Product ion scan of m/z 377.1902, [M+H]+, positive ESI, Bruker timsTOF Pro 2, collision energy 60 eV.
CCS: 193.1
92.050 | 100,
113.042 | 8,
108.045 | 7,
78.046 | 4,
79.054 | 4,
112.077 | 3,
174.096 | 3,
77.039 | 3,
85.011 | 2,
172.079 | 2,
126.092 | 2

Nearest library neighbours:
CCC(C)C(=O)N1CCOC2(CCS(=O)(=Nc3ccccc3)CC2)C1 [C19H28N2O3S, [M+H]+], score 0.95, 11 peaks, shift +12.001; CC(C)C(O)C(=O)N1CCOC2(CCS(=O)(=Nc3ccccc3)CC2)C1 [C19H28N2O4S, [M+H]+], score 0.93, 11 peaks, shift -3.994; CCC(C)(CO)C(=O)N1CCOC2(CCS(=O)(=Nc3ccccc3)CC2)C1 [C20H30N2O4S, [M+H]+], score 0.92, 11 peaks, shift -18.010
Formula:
C20H28N2O3S
Which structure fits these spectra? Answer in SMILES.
O=C(C1CCCC1)N1CCOC2(CCS(=O)(=Nc3ccccc3)CC2)C1
